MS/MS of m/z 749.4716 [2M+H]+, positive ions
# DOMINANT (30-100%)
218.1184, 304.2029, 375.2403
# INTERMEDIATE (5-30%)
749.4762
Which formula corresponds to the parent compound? C20H30N4O3. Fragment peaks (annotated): 375.2403 C20H31N4O3+; 304.2029 C17H26N3O2+; 218.1184 C13H16NO2+. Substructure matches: amide; urea; benzene ring; piperazine. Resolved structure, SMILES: CCNC(=O)N1CCN(C(=O)c2ccc(CNC(=O)C(C)(C)C)cc2)CC1. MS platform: Bruker timsTOF Pro 2. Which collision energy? 20/40/60 eV combined. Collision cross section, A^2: 267.8.
